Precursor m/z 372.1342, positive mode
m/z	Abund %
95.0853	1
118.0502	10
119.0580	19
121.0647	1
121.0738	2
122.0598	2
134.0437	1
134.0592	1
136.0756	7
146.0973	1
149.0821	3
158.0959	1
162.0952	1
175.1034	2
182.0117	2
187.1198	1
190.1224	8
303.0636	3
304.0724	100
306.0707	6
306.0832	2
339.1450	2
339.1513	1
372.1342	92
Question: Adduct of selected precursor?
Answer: [M+Na]+
Question: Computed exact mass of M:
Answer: 349.1460
Question: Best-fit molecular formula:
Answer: C17H23N3O3S
Question: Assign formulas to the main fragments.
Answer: 304.0724 C12H15N3NaO3S+, 190.1224 C12H16NO+, 119.0580 C5H8N2Na+
Question: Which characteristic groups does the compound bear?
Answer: methoxy; aniline nitrogen; sulfonamide; benzene ring; imidazole
Question: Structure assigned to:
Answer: N-(1-cyclopropylethyl)-N-(4-methoxyphenyl)-1,2-dimethyl-1H-imidazole-4-sulfonamide
Question: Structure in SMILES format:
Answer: COc1ccc(N(C(C)C2CC2)S(=O)(=O)c2cn(C)c(C)n2)cc1
Question: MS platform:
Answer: Bruker timsTOF Pro 2
Question: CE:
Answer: 20/40/60 eV combined
Question: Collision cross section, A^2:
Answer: 185.8
